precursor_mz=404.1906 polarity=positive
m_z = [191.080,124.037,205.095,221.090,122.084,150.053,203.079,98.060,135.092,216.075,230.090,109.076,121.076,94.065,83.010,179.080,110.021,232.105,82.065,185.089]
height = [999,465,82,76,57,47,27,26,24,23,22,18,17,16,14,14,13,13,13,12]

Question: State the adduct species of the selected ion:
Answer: [M+H]+
Question: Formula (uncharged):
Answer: C17H24F3N5O3
Question: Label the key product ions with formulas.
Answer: 221.090 C9H12F3N2O+, 205.095 C9H12F3N2+, 191.080 C8H10F3N2+
Question: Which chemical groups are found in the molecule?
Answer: methoxy; tertiary amine; morpholine; pyrazole; trifluoromethyl
Question: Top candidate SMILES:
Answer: COCCc1nc(CN2CCOCC2c2c(C)nn(CC(F)(F)F)c2C)no1
Question: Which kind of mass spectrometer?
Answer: Bruker timsTOF Pro 2
Question: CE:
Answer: 60 eV
Question: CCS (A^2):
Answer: 188.9
